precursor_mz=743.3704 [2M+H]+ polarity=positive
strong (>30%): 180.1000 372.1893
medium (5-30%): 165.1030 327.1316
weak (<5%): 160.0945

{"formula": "C18H24F3N3O2", "fragments": "372.1893 C18H25F3N3O2+; 327.1316 C16H18F3N2O2+; 180.1000 C8H13F3N+; 160.0945 C8H12F2N+", "smiles": "CN(C)C(=O)c1cccc(NC(=O)CN2CCC(C(F)(F)F)C2(C)C)c1", "instrument": "Bruker timsTOF Pro 2", "collision_energy": "60 eV", "ccs": "261.3"}
